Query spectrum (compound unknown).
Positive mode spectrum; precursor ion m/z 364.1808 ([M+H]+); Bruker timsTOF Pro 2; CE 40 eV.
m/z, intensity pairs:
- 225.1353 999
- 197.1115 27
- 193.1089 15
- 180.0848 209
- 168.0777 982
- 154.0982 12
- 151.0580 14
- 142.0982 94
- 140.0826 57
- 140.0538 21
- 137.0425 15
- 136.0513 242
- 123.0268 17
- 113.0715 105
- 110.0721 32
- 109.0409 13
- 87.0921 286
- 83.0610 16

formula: C17H25N5O2S
groups: methoxy; tertiary amine; urea; thiophene; pyrazole
smiles: COCCn1cc(NC(=O)NCC(C)N2CCc3sccc3C2)cn1
